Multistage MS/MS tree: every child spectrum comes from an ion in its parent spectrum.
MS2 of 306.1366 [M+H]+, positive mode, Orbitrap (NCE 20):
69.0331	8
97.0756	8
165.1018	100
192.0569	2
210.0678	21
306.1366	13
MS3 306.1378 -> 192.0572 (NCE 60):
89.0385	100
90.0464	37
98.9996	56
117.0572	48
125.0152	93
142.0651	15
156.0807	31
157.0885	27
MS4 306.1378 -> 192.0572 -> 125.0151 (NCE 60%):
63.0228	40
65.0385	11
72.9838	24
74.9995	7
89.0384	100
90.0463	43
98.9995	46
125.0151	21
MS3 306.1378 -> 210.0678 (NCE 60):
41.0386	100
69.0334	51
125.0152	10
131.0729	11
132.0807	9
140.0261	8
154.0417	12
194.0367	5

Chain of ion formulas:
C16H21ClN3O+ -(C5H10N2O)-> C11H11ClN+ -(C4H5N)-> C7H6Cl+
C16H21ClN3O+ -(C5H8N2)-> C11H13ClNO+
{"formula": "C16H20ClN3O", "smiles": "Cc1cc(C)n(CC(C)C(=O)Nc2cc(Cl)ccc2C)n1"}
